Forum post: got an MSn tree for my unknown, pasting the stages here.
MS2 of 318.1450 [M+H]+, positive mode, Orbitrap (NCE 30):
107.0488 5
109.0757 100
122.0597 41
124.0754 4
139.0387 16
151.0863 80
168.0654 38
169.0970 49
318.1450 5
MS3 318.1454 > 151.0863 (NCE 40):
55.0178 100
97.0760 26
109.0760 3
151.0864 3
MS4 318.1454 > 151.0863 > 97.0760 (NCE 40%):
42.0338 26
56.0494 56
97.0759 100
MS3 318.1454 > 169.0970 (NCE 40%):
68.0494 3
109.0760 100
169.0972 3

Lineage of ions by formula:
C16H20N3O4+ -(C8H9NO3)-> C8H11N2O+ -(C3H2O)-> C5H9N2+
What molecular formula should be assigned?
C16H19N3O4
Best-matching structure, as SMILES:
Cc1nn(C)cc1CCC(=O)N1CCc2occc2C1C(=O)O
